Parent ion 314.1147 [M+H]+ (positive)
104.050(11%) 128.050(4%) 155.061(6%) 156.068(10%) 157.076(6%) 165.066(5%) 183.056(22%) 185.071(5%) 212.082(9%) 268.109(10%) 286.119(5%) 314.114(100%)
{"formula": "C16H15N3O4", "precursor_ion": "C16H16N3O4+", "fragments": "268.109 C15H14N3O2+, 183.056 C11H7N2O+, 156.068 C10H8N2+", "neutral_losses": "CH2O2 (formic acid (or H2O + CO)) to 268.109", "groups": "carboxylic acid, amide, benzene ring, pyrimidine", "smiles": "O=C(NC1CCOC1C(=O)O)c1cnc(-c2ccccc2)nc1", "instrument": "Bruker timsTOF Pro 2", "collision_energy": "20/40/60 eV combined", "ccs": "177.4"}
